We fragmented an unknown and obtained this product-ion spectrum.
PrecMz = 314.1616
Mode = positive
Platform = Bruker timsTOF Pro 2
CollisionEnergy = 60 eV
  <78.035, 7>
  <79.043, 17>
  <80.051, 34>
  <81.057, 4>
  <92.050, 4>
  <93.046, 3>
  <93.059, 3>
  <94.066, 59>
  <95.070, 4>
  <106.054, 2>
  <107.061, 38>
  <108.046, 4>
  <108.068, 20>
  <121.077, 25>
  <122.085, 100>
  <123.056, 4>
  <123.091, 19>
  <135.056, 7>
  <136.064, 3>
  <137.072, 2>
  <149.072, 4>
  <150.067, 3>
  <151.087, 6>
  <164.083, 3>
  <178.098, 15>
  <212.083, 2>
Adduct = [M+H]+
Formula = C16H19N5O2
Smiles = CN(C)c1cc(C(=O)N2CCc3c(ncn(C)c3=O)C2)ccn1
